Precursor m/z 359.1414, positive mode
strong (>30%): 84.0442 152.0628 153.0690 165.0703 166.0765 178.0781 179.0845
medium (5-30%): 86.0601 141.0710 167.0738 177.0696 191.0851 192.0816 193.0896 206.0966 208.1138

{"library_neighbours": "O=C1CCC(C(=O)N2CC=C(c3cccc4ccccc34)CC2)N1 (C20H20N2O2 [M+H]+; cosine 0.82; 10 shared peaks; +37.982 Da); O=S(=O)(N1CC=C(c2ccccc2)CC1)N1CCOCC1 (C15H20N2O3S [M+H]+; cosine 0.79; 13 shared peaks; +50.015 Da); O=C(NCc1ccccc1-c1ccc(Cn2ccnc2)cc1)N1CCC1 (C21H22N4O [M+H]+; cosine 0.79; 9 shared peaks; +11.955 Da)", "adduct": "[M+H]+", "formula": "C19H22N2O3S", "rdbe": "10", "smiles": "O=S(=O)(N1CC=C(c2cccc3ccccc23)CC1)N1CCOCC1", "instrument": "Bruker timsTOF Pro 2", "collision_energy": "60 eV", "ccs": "184.1"}
